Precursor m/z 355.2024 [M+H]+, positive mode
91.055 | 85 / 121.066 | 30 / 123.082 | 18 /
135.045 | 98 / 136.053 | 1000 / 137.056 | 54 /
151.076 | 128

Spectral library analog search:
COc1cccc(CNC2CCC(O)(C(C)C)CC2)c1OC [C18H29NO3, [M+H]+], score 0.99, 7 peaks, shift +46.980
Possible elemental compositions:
C15H32Cl2N4O (-0.5 ppm), C21H26N2O3 (+2.2 ppm), C16H35ClN2S2 (+5.9 ppm); 44 CHNOPSFCl formulas within 10 ppm
Neutral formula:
C21H26N2O3
Which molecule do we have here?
1-(3-{[(2,3-dimethoxyphenyl)methyl]amino}pyrrolidin-1-yl)-2-phenylethan-1-one
Which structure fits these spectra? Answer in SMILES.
COc1cccc(CNC2CCN(C(=O)Cc3ccccc3)C2)c1OC
Which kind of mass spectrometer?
Bruker timsTOF Pro 2
CE:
40 eV
CCS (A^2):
179.0
